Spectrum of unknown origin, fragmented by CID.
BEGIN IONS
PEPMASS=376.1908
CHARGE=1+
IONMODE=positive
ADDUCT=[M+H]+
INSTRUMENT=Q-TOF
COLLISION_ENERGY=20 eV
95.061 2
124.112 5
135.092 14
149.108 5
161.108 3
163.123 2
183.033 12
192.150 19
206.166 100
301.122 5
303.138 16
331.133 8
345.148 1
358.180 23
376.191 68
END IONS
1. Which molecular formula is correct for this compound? C19H26ClN5O
2. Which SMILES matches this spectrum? C1(c2cnn(C)c2)C(CN(C)C(=O)c2ccc(Cl)cn2)CCCN1CC
